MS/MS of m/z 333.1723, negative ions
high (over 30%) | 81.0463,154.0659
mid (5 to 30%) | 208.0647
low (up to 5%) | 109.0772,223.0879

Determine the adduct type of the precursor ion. [M-H]-
Formula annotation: C20H22N4O
Note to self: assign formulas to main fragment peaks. 208.0647 C13H8N2O-; 154.0659 C11H8N-; 81.0463 C4H5N2-
What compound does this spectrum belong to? 1-ethyl-3-methyl-N-{1-[4-(pyridin-4-yl)phenyl]ethyl}-1H-pyrazole-5-carboxamide
Top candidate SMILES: c1cnccc1-c1ccc(C(C)NC(=O)c2cc(C)nn2CC)cc1
Instrument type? Bruker timsTOF Pro 2
Collision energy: 40 eV
CCS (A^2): 193.8
